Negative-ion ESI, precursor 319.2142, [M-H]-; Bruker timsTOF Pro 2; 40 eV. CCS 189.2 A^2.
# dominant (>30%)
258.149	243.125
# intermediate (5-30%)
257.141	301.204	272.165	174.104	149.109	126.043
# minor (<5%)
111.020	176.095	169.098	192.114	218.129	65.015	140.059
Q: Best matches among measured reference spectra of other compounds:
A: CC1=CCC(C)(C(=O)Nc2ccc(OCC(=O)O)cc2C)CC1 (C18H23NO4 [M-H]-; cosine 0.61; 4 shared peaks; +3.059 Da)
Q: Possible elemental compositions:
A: C17H28N4O2 (+0.8 ppm), C12H29ClN8 (+3.5 ppm), C15H33N2O3P (-4.4 ppm), C16H32O6 (+5.0 ppm); 13 CHNOPSFCl formulas within 10 ppm
Q: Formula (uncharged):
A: C17H28N4O2
Q: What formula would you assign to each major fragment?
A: 301.204 C17H25N4O-; 257.141 C14H17N4O-; 243.125 C13H15N4O-; 174.104 C10H12N3-; 149.109 C9H13N2-
Q: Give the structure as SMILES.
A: CCC(NC(=O)c1cc(C2CCCCC2)n[nH]1)(C(N)=O)C(C)C
